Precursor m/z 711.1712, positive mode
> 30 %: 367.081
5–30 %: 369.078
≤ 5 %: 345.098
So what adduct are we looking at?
[2M+Na]+
Predicted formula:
C14H15F3N4OS
Assign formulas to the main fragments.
367.081 C14H15F3N4NaOS+
Instrument:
Bruker timsTOF Pro 2
Collision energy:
40 eV
Collision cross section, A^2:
237.4
